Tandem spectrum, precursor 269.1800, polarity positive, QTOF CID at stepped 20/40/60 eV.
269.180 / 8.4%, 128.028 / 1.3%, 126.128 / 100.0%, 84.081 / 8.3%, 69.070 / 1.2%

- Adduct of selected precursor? [M+H]+
- Provide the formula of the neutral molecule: C13H24N4S
- What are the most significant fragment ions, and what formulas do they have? 126.128 C8H16N+, 84.081 C5H10N+
- Functional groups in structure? tertiary amine, thioether, piperidine
- Assigned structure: CC1CCN(CCSc2nncn2C(C)C)CC1
